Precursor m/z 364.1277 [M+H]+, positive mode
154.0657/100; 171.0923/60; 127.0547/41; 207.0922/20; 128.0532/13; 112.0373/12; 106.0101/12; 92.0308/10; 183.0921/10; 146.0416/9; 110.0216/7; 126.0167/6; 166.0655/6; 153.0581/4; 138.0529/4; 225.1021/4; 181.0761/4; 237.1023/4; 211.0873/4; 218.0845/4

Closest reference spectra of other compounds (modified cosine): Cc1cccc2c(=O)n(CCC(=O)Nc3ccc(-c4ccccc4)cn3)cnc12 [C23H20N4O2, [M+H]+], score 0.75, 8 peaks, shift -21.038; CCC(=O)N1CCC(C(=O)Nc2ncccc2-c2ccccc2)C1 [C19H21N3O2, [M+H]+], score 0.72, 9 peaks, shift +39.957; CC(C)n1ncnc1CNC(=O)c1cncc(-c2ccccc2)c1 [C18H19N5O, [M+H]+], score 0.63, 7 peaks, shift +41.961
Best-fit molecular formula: C18H16F3N3O2
Parent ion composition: C18H17F3N3O2+
Tentative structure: O=C(Nc1ncccc1-c1ccccc1)C1CC(=O)N(CC(F)(F)F)C1
Which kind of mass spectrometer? Bruker timsTOF Pro 2
Which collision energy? 60 eV
CCS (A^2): 172.4
